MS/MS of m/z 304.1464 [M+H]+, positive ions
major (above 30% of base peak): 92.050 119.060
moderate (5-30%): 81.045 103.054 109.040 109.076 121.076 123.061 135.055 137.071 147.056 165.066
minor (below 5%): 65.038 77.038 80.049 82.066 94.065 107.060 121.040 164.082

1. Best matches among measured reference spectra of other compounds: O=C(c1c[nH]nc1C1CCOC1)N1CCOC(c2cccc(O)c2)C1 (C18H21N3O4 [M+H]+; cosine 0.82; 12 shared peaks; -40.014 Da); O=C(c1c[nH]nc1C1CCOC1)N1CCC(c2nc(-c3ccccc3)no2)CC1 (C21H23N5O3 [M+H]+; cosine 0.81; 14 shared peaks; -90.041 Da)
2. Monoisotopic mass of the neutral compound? 303.1383
3. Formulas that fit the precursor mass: C16H18FN3O2 (+2.7 ppm), C14H23FNO3P (-2.8 ppm), C19H17N3O (+6.5 ppm), C10H23ClFN3O4 (+9.9 ppm); 27 CHNOPSFCl formulas within 10 ppm
4. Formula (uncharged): C16H18FN3O2
5. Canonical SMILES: O=C(NCCc1cccc(F)c1)c1c[nH]nc1C1CCOC1
6. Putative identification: N-[2-(3-fluorophenyl)ethyl]-3-(oxolan-3-yl)-1H-pyrazole-4-carboxamide
7. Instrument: Bruker timsTOF Pro 2
8. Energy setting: 40 eV
9. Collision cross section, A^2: 169.2
